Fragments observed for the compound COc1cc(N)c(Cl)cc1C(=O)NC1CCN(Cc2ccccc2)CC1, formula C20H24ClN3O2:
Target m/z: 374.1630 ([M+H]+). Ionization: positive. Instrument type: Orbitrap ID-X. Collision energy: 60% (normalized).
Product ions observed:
STRONG [30-100%]: 184.0159
MEDIUM [5-30%]: 91.0538	140.9973
WEAK [0-5%]: 93.0569	126.0101	128.0258	144.0208	156.0207	168.9924
